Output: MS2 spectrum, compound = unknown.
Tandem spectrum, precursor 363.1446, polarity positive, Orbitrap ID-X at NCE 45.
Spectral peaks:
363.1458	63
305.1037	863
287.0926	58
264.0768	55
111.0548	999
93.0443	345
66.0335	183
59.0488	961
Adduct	[M]+
Formula	C20H19N4O3+
Smiles	COCCn1c2c([n+](Cc3cnccn3)c1C)C(=O)c1ccccc1C2=O
Name	Sepantronium
